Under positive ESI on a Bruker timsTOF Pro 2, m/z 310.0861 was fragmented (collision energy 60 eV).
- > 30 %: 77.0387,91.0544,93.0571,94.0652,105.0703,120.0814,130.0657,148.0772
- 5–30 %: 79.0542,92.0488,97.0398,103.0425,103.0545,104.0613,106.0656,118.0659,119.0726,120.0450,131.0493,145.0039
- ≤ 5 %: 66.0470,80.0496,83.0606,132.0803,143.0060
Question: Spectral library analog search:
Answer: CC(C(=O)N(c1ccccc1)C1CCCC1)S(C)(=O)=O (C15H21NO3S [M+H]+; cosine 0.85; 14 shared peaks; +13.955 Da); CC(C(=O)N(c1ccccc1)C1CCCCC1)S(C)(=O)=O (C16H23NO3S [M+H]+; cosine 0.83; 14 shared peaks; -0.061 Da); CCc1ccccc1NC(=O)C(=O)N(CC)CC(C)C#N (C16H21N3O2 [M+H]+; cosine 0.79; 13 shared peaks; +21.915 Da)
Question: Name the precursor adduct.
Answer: [M+H]+
Question: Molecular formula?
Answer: C13H15N3O4S
Question: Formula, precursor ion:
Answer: C13H16N3O4S+
Question: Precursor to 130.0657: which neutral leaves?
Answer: C4H8N2O4S
Question: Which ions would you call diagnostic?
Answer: 77.0387 = phenyl
Question: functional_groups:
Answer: amide, sulfone, benzene ring
Question: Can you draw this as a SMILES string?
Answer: Cc1nc(CS(=O)(=O)C(C)C(=O)Nc2ccccc2)no1
Question: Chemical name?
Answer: 2-[(5-methyl-1,2,4-oxadiazol-3-yl)methanesulfonyl]-N-phenylpropanamide
